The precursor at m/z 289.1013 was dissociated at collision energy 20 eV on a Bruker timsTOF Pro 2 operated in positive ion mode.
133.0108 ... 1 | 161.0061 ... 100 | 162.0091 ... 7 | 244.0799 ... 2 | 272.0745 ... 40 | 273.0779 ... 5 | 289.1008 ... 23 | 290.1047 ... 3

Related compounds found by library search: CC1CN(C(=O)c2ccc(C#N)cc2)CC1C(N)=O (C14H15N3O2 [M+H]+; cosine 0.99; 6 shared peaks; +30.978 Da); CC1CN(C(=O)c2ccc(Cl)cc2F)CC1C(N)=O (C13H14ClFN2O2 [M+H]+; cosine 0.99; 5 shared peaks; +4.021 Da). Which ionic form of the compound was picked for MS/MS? [M+H]+. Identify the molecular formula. C15H16N2O2S. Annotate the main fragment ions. 272.0745 C15H14NO2S+, 161.0061 C9H5OS+. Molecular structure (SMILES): NC(=O)C1CCCN(C(=O)c2ccc3sccc3c2)C1.
